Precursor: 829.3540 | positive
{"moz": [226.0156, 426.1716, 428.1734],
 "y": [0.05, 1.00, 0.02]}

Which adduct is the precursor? [2M+Na]+
MolecularFormula: C22H29NO4S
Assign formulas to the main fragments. 426.1716 C22H29NNaO4S+; 226.0156 C7H9NNaO4S+
Structure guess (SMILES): CC(C)(C)c1ccc(C2(NC(=O)c3ccc(CS(C)(=O)=O)o3)CCCC2)cc1
Annotated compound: N-[1-(4-tert-butylphenyl)cyclopentyl]-5-(methanesulfonylmethyl)furan-2-carboxamide
Instrument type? Bruker timsTOF Pro 2
CE: 40 eV
CCS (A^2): 283.7
